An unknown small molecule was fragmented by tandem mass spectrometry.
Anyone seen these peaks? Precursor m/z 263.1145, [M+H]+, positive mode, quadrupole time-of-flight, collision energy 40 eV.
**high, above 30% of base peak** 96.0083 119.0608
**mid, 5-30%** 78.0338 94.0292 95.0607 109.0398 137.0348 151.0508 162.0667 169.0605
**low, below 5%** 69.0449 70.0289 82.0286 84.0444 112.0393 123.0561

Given [M+H]+, one obtains M = 263.1145 - 1.0073 = 262.1072 Da.
Against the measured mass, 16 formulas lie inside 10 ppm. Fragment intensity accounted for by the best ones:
C12H14N4O3 +2.4 ppm, 100%
C7H15ClN8O +5.7 ppm, 62%
C10H11FN8 -7.0 ppm, 61%
The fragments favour C12H14N4O3 (+2.4 ppm; RDBE 8).
Top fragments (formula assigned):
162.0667 C8H8N3O+, loss of C4H7NO2
151.0508 C7H7N2O2+, loss of C5H8N2O
119.0608 C7H7N2+, loss of C5H8N2O3
96.0083 C4H2NO2+, loss of C8H13N3O
95.0607 C5H7N2+, loss of C7H8N2O3
94.0292 C5H4NO+, loss of C7H11N3O2
78.0338 C5H4N+, loss of C7H11N3O3
Which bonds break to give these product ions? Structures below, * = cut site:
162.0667 *C(=O)N1CC(*)CC1c1ncc[nH]1
96.0083 *C(=O)c1ccon1
95.0607 *CC(*)c1ncc[nH]1
Our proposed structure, COC1CC(c2ncc[nH]2)N(C(=O)c2ccon2)C1, matches the formula C12H14N4O3.
Stereochemistry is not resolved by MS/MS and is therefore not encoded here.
